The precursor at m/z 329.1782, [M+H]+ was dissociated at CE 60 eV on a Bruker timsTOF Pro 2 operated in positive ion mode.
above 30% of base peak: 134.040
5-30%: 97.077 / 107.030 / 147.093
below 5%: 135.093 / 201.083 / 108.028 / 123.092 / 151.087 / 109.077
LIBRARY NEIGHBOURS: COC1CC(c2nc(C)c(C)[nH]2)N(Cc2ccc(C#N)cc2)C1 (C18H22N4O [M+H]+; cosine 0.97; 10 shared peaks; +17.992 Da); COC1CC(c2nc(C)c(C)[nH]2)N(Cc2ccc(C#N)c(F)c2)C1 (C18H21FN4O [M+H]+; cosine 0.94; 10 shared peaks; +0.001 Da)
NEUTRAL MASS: 328.1699
CANDIDATE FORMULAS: C10H23ClF2N8 (+2.1 ppm), C18H21FN4O (+3.0 ppm), C13H30ClN2O3P (+8.1 ppm); 38 CHNOPSFCl formulas within 10 ppm
FORMULA: C18H21FN4O
PRECURSOR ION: C18H22FN4O+
FRAGMENTS: 134.040 C8H5FN+; 107.030 C7H4F+; 97.077 C5H9N2+
RDBE: 10
SMILES: COC1CC(c2nc(C)c(C)[nH]2)N(Cc2cccc(C#N)c2F)C1
NAME: 3-{[(2S,4R)-2-(4,5-dimethyl-1H-imidazol-2-yl)-4-methoxypyrrolidin-1-yl]methyl}-2-fluorobenzonitrile
